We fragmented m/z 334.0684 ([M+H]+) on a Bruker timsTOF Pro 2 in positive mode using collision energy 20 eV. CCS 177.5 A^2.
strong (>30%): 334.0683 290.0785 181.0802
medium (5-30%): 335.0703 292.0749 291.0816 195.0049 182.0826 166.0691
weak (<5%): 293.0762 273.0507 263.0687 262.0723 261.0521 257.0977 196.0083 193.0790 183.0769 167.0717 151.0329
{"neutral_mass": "333.0606", "precursor_ion": "C15H16N3O2S2+", "fragments": "290.0785 C14H16N3S2+; 166.0691 C9H12NS+", "formula": "C15H15N3O2S2", "rdbe": "10", "groups": "thiophene; thiazole", "smiles": "O=c1oc(-c2cccs2)nn1Cc1csc(C2CCCC2)n1"}
